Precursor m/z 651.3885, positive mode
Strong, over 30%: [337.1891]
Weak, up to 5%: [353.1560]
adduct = [2M+Na]+
formula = C19H26N2O2
instrument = Bruker timsTOF Pro 2
collision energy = 40 eV
ccs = 273.2
